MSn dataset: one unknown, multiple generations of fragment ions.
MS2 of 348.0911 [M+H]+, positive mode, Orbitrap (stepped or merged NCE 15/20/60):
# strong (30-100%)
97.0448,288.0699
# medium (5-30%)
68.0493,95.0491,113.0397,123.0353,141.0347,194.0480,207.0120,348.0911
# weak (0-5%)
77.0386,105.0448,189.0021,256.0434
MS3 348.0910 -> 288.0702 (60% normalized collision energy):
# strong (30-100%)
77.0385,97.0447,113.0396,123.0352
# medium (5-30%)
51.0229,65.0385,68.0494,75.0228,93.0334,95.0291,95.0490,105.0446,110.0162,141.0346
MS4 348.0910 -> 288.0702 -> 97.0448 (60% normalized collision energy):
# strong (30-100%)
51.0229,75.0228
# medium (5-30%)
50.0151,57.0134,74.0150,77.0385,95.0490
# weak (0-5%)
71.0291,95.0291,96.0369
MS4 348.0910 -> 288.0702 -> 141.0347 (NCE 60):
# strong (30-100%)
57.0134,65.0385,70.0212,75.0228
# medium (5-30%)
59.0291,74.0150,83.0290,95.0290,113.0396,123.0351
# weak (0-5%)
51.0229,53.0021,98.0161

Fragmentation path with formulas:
C14H19FNO6S+ -(C2H4O2)-> C12H15FNO4S+ -(C6H9NO4S)-> C6H6F+
1. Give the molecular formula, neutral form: C14H18FNO6S
2. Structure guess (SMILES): COC(=O)C1CC(OC)CN1S(=O)(=O)c1cc(F)ccc1OC
